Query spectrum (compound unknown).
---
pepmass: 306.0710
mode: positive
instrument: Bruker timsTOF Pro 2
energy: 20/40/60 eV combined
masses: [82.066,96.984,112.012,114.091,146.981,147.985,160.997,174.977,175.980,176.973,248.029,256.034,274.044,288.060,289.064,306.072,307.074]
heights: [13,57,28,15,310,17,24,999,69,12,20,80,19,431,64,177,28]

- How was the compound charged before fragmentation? [M+H]+
- Predicted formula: C13H14ClF2NO3
- List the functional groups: amide; alcohol; methoxy; benzene ring; pyrrolidine; aryl fluoride; aryl chloride
- Structure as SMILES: COC1CC(CO)N(C(=O)c2cc(F)c(Cl)cc2F)C1
